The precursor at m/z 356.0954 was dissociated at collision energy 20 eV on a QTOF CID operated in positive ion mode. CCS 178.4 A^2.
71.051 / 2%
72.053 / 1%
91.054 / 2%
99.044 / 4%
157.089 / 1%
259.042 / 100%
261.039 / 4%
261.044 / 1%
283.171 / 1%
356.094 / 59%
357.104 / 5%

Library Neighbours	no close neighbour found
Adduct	[M+H-H2O]+
Formula	C19H19NO5S
Fragments	259.042 C14H11O3S+; 99.044 C5H7O2+
Smiles	O=C(NC1CC(C(=O)O)C1)c1cccc(S(=O)(=O)Cc2ccccc2)c1
Name	(1s,3s)-3-(3-phenylmethanesulfonylbenzamido)cyclobutane-1-carboxylic acid
